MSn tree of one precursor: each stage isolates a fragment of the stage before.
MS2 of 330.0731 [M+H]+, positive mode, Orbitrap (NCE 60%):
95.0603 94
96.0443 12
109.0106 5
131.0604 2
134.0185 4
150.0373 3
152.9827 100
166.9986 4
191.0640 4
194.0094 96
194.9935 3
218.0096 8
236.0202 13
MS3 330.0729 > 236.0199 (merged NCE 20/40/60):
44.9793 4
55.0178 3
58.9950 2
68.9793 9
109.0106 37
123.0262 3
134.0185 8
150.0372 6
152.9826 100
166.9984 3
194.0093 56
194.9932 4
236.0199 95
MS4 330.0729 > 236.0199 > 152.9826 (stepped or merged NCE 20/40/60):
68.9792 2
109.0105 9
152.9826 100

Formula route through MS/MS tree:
C16H16N3OS2+ -(C5H6N2)-> C11H10NOS2+
{"formula": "C16H15N3OS2", "smiles": "c1ccc(-c2nc(C)sc2CCC(=O)Nc2ccccn2)s1"}
